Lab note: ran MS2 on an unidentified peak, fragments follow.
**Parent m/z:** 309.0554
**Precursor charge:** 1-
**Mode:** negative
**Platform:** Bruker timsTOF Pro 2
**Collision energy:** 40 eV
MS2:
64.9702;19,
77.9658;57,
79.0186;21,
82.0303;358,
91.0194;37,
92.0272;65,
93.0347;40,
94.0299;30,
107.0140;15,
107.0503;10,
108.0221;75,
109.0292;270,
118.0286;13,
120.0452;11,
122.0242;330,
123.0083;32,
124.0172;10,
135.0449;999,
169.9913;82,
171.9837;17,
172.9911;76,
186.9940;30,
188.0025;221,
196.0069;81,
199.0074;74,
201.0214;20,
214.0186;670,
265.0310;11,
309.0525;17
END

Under [M-H]-, neutral M equals 309.0554 + 1.0073 = 310.0627 Da.
Only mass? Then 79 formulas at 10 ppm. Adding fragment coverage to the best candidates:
C13H14N2O5S +1.1 ppm, 100%
C11H16F2N2O2S2 +1.8 ppm, 100%
C10H15FN2O6S -2.6 ppm, 100%
Result: C13H14N2O5S (+1.1 ppm, RDBE 8). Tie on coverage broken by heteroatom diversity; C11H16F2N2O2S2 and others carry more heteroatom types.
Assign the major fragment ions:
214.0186 C8H8NO4S-, loss of C5H5NO
196.0069 C8H6NO3S-, loss of C5H7NO2
188.0025 C6H6NO4S-, loss of C7H7NO
169.9913 C6H4NO3S-, loss of C7H9NO2
135.0449 C8H7O2-, loss of C5H6N2O3S
109.0292 C6H5O2-, loss of C7H8N2O3S
82.0303 C4H4NO-, loss of C9H9NO4S
Substructure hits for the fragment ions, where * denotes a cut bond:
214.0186 *NS(=O)(=O)c1cccc2c1OCCO2
135.0449 *c1cccc2c1OCCO2
82.0303 *c1ocnc1C
The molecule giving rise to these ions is Cc1ncoc1CNS(=O)(=O)c1cccc2c1OCCO2 (C13H14N2O5S).
